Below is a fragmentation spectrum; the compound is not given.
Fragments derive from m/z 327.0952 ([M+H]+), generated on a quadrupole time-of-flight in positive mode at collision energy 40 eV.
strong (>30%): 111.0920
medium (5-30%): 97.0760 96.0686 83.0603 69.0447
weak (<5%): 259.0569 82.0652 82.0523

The [M+H]+ assignment implies a neutral mass of 327.0952 - 1.0073 = 326.0879 Da.
Taking C13H18N4O2S2 from the 82 candidates at 10 ppm (+2.5 ppm error, RDBE 7).
Consistent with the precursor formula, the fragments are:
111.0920 C6H11N2+, loss of C7H8N2O2S2
97.0760 C5H9N2+, loss of C8H10N2O2S2
96.0686 C5H8N2+, loss of C8H11N2O2S2
83.0603 C4H7N2+, loss of C9H12N2O2S2
69.0447 C3H5N2+, loss of C10H14N2O2S2
Give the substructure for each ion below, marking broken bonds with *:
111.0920 *C1CN(*)CCN1CC
97.0760 *CC(*)c1ncc[nH]1
96.0686 *CC(*)c1ncc[nH]1
83.0603 *C(*)c1ncc[nH]1
All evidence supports C13H18N4O2S2 with the connectivity CCN1CCN(S(=O)(=O)c2cccs2)CC1c1ncc[nH]1.
